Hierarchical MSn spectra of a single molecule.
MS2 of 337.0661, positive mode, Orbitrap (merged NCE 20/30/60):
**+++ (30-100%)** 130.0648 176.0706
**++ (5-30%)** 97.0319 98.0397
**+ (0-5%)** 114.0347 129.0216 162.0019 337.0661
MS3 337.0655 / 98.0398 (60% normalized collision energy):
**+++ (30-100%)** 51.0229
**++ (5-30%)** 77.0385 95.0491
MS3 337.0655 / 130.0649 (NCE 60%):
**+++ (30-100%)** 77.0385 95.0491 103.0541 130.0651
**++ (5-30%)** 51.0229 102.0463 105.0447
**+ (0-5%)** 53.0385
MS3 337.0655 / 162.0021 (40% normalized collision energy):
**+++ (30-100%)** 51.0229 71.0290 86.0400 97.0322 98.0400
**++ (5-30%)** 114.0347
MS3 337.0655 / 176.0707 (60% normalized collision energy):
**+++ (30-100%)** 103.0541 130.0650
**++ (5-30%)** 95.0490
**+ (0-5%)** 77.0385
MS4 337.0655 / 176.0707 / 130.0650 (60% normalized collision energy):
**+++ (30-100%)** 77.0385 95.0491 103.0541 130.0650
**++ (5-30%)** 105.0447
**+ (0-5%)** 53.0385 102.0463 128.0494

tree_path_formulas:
C15H14FN2O4S+, minus C10H9NO4S gives C5H5FN+
C15H14FN2O4S+, minus C6H6FNO4S gives C9H8N+
C15H14FN2O4S+, minus C10H9NO2 gives C5H5FNO2S+
C15H14FN2O4S+, minus C5H4FNO2S gives C10H10NO2+, minus CH2O2 gives C9H8N+
Q: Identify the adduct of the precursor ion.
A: [M+H]+
Q: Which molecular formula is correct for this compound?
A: C15H13FN2O4S
Q: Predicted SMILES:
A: c1c(F)cncc1S(=O)(=O)N1Cc2ccccc2CC1C(=O)O
Q: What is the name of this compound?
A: (3S)-2-[(5-fluoropyridin-3-yl)sulfonyl]-1,2,3,4-tetrahydroisoquinoline-3-carboxylic acid
